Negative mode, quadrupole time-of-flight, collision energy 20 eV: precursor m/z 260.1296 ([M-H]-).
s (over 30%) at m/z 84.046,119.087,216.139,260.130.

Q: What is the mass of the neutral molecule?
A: 261.1365
Q: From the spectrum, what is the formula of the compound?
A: C15H19NO3
Q: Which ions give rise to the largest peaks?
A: 216.139 C14H18NO-; 119.087 C9H11-; 84.046 C4H6NO-
Q: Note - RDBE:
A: 7
Q: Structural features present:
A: carboxylic acid, amide, benzene ring
Q: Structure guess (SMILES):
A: Cc1ccc(CCNC(=O)C2(C(=O)O)CC2)c(C)c1
Q: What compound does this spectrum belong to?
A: 1-{[2-(2,4-dimethylphenyl)ethyl]carbamoyl}cyclopropane-1-carboxylic acid
